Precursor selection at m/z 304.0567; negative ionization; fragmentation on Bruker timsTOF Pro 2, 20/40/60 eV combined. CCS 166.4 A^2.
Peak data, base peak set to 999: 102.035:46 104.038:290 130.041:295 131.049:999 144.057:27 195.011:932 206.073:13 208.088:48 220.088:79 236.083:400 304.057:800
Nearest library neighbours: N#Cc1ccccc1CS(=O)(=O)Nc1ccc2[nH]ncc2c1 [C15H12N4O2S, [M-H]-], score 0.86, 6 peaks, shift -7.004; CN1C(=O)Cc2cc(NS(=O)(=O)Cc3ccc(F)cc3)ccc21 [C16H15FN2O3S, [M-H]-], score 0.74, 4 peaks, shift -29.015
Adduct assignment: [M-H]-
Which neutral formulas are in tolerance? C14H12FN3O2S (+1.8 ppm), C11H16ClF4NS (+3.8 ppm), C9H12F5N3OS (+6.1 ppm), C7H12F4N5O2P (-8.2 ppm); 56 CHNOPSFCl formulas within 10 ppm
Proposed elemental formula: C14H12FN3O2S
Can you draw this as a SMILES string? O=S(=O)(Cc1ccccc1F)Nc1ccc2[nH]ncc2c1
